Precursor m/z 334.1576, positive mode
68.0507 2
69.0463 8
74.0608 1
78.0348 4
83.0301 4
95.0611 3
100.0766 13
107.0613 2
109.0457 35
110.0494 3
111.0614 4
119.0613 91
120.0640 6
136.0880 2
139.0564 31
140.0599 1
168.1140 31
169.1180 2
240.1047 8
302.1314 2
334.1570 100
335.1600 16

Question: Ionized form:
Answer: [M+H]+
Question: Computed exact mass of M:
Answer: 333.1489
Question: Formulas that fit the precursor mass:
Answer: C17H20FN3O3 (+4.4 ppm), C16H28ClNO2S (-7.8 ppm), C10H17F2N9O2 (+9.0 ppm); 48 CHNOPSFCl formulas within 10 ppm
Question: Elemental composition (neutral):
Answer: C17H20FN3O3
Question: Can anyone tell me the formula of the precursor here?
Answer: C17H21FN3O3+
Question: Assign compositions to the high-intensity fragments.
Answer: 240.1047 C12H15FNO3+, 139.0564 C8H8FO+, 111.0614 C7H8F+, 109.0457 C7H6F+, 100.0766 C5H10NO+, 83.0301 C5H4F+, 69.0463 C3H5N2+
Question: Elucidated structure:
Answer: COc1ccc(F)cc1CC(=O)N1CC(OC)CC1c1ncc[nH]1
Question: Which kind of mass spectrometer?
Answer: Bruker timsTOF Pro 2
Question: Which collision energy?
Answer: stepped 20/40/60 eV
Question: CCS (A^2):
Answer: 175.0
